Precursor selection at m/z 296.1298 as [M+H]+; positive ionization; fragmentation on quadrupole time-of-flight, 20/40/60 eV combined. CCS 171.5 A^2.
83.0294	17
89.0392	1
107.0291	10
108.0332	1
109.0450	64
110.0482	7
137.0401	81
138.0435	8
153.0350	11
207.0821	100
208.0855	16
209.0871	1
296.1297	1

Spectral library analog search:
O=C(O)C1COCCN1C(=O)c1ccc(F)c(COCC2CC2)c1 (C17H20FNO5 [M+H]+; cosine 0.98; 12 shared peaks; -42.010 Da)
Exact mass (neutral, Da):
295.1220
What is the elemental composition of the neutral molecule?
C15H18FNO4
Formula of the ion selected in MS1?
C15H19FNO4+
Assign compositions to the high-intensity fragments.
207.0821 C12H12FO2+, 137.0401 C8H6FO+, 109.0450 C7H6F+
Key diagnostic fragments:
109.0450 = fluorobenzyl
Elucidated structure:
CN(CC(=O)O)C(=O)c1ccc(F)c(COCC2CC2)c1
Name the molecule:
2-(1-{3-[(cyclopropylmethoxy)methyl]-4-fluorophenyl}-N-methylformamido)acetic acid
